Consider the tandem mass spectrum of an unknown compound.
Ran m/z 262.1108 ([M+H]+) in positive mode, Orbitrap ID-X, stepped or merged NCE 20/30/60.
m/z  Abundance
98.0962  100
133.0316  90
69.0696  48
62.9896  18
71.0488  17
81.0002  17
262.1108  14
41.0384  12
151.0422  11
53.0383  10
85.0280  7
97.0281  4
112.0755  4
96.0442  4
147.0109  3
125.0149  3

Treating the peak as [M+H]+ leaves a neutral of 262.1108 - 1.0073 = 261.1035 Da.
Filtering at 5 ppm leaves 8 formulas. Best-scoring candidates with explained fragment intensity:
C11H19NO4S +0.2 ppm, 99%
C9H13F2N5O2 -0.8 ppm, 89%
C10H17FN3O2P -2.8 ppm, 63%
C11H17ClFN3O -3.4 ppm, 57%
C12H12FN5O +3.6 ppm, 59%
Since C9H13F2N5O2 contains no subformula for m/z 62.9896, and C11H19NO4S yields CH3OS+, the latter is preferred.
Fragment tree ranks C11H19NO4S first (+0.2 ppm, RDBE 3).
So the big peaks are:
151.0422 C5H11O3S+, loss of C6H9NO
133.0316 C5H9O2S+, loss of C6H11NO2
98.0962 C6H12N+, loss of C5H8O4S
81.0002 CH5O2S+, loss of C10H15NO2
71.0488 C4H7O+, loss of C7H13NO3S
69.0696 C5H9+, loss of C6H11NO4S
62.9896 CH3OS+, loss of C10H17NO3
53.0383 C4H5+, loss of C7H15NO4S
41.0384 C3H5+, loss of C8H15NO4S
The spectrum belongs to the C11H19NO4S compound CS(=O)(=O)CC1(C(=O)NC2CCCC2)COC1.
